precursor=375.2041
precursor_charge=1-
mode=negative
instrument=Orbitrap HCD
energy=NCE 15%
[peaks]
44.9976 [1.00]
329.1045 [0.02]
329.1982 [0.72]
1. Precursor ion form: [M+HCOO]-
2. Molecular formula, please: C18H26N4O2
3. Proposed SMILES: CC(C)(C)c1ccc(NC(=O)N2CC(N3CCNC(=O)C3)C2)cc1
4. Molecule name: N-(4-Tert-butylphenyl)-3-(3-oxopiperazin-1-yl)azetidine-1-carboxamide
